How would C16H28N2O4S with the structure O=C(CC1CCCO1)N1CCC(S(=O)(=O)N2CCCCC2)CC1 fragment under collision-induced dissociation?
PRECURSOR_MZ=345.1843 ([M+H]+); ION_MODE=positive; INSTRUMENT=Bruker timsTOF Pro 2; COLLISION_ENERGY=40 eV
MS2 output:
67.054 (3, C5H7+), 71.049 (28, C4H7O+), 82.065 (3, C5H8N+), 84.081 (100, C5H10N+), 86.096 (65, C5H12N+), 98.097 (7, C6H12N+), 110.060 (7, C6H8NO+), 112.076 (9, C6H10NO+), 113.060 (4, C6H9O2+), 148.043 (25, C5H10NO2S+), 154.087 (3, C8H12NO2+), 178.123 (3, C11H16NO+), 196.135 (10, C11H18NO2+)
